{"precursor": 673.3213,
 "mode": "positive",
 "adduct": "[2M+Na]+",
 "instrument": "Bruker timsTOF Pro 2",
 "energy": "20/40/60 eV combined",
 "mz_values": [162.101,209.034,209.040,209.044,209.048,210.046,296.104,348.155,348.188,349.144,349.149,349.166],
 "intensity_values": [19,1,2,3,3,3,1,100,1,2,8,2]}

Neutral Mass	325.1651
Formula	C16H19N7O
Groups	urea, pyridine, pyrazole
Smiles	C(c1cc(C)[nH]n1)C(C)NC(=O)Nc1cnn(-c2ccccn2)c1
